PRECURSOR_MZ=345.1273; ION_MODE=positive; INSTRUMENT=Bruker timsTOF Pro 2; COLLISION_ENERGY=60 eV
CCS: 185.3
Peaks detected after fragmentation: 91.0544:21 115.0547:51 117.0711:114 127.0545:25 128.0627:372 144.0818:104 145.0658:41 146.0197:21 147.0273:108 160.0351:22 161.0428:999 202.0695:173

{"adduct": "[M+H]+", "neutral_mass": "344.1195", "precursor_ion": "C18H21N2O3S+", "fragments": "202.0695 C12H12NS+", "formula": "C18H20N2O3S", "rdbe": "10", "groups": "carboxylic acid; amide; benzene ring; pyrrolidine; thiazole", "name": "(2R)-1-{2-[2-methyl-4-(4-methylphenyl)-1,3-thiazol-5-yl]acetyl}pyrrolidine-2-carboxylic acid", "smiles": "Cc1ccc(-c2nc(C)sc2CC(=O)N2CCCC2C(=O)O)cc1"}
